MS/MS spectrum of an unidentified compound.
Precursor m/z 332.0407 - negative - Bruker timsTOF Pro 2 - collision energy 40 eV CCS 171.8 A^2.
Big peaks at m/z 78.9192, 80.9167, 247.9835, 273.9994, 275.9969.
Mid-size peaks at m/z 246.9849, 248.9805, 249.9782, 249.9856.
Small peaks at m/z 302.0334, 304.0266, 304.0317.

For [M-H]- the neutral molecule weighs 332.0407 + 1.0073 = 333.0480.
The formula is C15H16BrN3O (+0.9 ppm, RDBE 9).
Explaining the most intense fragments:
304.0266 C14H13BrN2O-, loss of CH2N
302.0334 C14H13BrN3-, loss of formaldehyde (CH2O)
273.9994 C12H9BrN3-, loss of C3H6O
247.9835 C10H7BrN3-, loss of C5H8O
78.9192 Br-, loss of C15H15N3O; bromide
Fragment-to-structure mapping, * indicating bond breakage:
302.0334 *C1CC(Nc2ccnc(-c3ccc(Br)cc3)n2)C1
247.9835 *Nc1ccnc(-c2ccc(Br)cc2)n1
Everything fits OCC1CC(Nc2ccnc(-c3ccc(Br)cc3)n2)C1, a C15H16BrN3O molecule.
The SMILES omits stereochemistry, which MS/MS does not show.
